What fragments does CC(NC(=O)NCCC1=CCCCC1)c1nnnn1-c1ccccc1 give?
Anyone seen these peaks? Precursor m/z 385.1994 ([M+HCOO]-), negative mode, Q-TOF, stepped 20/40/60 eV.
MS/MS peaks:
major: 117.0459 188.0939 [C9H10N5-] 339.1924 [C18H23N6O-]
moderate: 92.0508 [C6H6N-] 243.1509 296.1771
minor: 193.1345 [C11H17N2O-] 385.1979
